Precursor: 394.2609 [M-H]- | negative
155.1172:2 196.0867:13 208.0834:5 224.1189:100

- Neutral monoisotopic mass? 395.2685
- Formula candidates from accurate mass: C23H33N5O (-0.8 ppm), C23H38FNOS (+6.0 ppm), C26H37NS (+8.9 ppm); 26 CHNOPSFCl formulas within 10 ppm
- Suggest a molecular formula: C23H33N5O
- What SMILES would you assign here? c1(CCC(=O)NCCN(C(C)C)C(C)C)c(C)nc2c3ccccc3nn2c1C
- Which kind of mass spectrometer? Bruker timsTOF Pro 2
- Which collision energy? 40 eV
- Collision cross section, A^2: 191.5
